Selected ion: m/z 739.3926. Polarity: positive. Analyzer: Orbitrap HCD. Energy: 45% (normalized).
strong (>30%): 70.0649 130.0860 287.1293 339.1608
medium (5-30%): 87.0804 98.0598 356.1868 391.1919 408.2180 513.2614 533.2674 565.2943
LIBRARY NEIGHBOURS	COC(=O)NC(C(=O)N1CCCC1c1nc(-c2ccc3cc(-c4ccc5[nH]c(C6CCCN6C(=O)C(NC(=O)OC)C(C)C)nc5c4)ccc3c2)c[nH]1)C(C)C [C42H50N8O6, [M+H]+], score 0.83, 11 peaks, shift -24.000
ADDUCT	[M+H]+
FORMULA	C40H50N8O6
SMILES	c1(-c2ccc(-c3cnc(C4CCCN4C(=O)C(NC(=O)OC)C(C)C)[nH]3)cc2)ccc(-c2cnc(C3CCCN3C(=O)C(NC(=O)OC)C(C)C)[nH]2)cc1
NAME	Daclatasvir
